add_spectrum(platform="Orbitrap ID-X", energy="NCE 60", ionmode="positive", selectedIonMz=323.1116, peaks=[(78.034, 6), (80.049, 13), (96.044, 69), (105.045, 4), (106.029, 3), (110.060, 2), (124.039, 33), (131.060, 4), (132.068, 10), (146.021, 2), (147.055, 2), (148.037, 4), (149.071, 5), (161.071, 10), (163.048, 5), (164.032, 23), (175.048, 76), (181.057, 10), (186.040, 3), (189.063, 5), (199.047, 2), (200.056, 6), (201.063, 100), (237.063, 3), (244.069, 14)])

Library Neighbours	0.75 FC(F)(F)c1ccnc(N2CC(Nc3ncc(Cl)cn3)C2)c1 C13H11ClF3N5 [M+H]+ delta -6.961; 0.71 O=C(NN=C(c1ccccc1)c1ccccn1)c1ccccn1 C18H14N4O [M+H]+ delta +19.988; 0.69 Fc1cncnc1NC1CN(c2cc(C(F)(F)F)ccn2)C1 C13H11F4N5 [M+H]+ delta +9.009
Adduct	[M+H]+
Formula	C15H13F3N4O
Precursor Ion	C15H14F3N4O+
Smiles	O=C(NC1CN(c2cc(C(F)(F)F)ccn2)C1)c1ccccn1
